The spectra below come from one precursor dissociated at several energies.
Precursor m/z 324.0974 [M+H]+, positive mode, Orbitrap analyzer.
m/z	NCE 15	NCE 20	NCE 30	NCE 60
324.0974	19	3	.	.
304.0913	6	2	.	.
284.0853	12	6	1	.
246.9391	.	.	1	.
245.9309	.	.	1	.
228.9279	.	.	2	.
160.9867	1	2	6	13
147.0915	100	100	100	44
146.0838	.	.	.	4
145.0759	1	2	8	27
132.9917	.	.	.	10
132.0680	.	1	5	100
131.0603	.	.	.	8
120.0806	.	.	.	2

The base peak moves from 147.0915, C9H11N2+, at the lowest energy to 132.0680, C8H8N2+, at the highest.
Major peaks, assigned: 284.0853 C15H14N3OS+, 160.9867 C6H3F2OS+, 147.0915 C9H11N2+, 145.0759 C9H9N2+, 132.9917 C5H3F2S+, 132.0680 C8H8N2+
What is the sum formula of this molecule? C15H15F2N3OS
Putative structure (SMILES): Cc1ccnc(C(NC(=O)c2ccsc2C(F)F)C2CC2)n1
